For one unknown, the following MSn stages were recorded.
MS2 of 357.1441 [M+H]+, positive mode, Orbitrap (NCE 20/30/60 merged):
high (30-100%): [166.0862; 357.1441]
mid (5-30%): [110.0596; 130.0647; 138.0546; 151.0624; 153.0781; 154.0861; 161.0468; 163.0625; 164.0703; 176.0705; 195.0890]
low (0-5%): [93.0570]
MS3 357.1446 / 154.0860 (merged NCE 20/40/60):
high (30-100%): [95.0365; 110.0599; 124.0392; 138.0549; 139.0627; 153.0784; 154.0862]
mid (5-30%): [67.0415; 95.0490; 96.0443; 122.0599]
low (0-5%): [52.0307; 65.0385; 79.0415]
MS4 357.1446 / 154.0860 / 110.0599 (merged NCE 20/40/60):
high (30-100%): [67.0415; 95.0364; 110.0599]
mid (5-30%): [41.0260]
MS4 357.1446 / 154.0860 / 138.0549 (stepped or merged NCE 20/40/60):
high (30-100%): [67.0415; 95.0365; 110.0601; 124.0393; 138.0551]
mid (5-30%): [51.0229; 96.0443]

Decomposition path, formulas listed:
C19H21N2O5+, minus C11H9NO3 gives C8H12NO2+, minus C2H4O gives C6H8NO+
C19H21N2O5+, minus C11H9NO3 gives C8H12NO2+, minus CH4 gives C7H8NO2+
Question: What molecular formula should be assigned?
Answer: C19H20N2O5
Question: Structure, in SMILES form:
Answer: COc1ccc(NC(=O)COc2cccc3c2CCNC3=O)c(OC)c1
